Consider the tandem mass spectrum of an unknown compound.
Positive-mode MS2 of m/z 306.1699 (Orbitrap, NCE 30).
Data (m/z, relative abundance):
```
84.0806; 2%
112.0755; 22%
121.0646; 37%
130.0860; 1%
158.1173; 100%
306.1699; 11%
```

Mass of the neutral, [M+H]+ basis: 306.1699 - 1.0073 = 305.1626 Da
11 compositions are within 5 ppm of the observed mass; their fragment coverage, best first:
C17H23NO4 -0.3 ppm, 100%
C10H23N7O2S -2.5 ppm, 100%
C11H24N5O3P +3.1 ppm, 100%
C10H20FN7O3 +4.8 ppm, 100%
C12H24ClN5O2 +2.5 ppm, 77%
Tie-break: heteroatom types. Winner C17H23NO4 (-0.3 ppm, RDBE 7); runner-up C10H23N7O2S needs more element kinds.
Proposed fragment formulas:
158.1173 C8H16NO2+, loss of C9H8O2
121.0646 C8H9O+, loss of C9H15NO3; methoxybenzyl
112.0755 C6H10NO+, loss of C11H14O3
Assign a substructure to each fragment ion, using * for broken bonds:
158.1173 *N1CCC(C(=O)OCC)CC1
121.0646 *Cc1ccc(OC)cc1
ID: CCOC(=O)C1CCN(C(=O)Cc2ccc(OC)cc2)CC1  FORMULA: C17H23NO4
